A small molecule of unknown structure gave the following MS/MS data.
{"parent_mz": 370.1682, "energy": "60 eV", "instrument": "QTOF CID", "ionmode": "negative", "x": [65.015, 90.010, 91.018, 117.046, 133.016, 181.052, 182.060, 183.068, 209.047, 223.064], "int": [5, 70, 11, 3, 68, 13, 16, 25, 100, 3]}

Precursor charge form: [M-H]-. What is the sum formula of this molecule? C22H21N5O. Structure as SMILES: c1ccccc1-n1ncc(C#N)c1NC(=O)CN1CCC1Cc1ccccc1.
